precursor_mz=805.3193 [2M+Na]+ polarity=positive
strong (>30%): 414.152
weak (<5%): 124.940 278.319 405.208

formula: C21H21N5O3
precursor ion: C42H42N10NaO6+
instrument: Bruker timsTOF Pro 2
collision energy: 40 eV
ccs: 228.2
